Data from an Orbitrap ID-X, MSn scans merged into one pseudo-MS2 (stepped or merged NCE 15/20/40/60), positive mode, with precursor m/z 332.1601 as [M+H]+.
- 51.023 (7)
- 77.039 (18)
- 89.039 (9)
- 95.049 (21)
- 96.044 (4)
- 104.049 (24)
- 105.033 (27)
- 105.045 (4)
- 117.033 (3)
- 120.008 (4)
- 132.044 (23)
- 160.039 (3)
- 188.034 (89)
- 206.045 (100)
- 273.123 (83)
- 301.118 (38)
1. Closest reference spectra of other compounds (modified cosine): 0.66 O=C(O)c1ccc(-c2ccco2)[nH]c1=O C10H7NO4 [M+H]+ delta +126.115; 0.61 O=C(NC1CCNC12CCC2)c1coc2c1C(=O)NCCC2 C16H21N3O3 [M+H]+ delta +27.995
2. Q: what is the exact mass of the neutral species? 331.1532
3. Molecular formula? C17H21N3O4
4. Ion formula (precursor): C17H22N3O4+
5. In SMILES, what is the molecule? c1(-c2ccco2)ccc(C(=O)NC(CC(C)C)C(=O)NC)c(=O)[nH]1
